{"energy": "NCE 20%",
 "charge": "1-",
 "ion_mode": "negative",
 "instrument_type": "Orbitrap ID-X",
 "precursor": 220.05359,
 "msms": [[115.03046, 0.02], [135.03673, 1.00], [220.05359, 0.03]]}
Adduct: [M-H]-
Precursor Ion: C10H7FN3O2-
Formula: C10H8FN3O2
Rdbe: 8
Groups: carboxylic acid; benzene ring; aryl fluoride
Smiles: Cc1nn(-c2ccc(F)cc2)nc1C(=O)O
Name: 2-(4-fluorophenyl)-5-methyl-2H-1,2,3-triazole-4-carboxylic acid
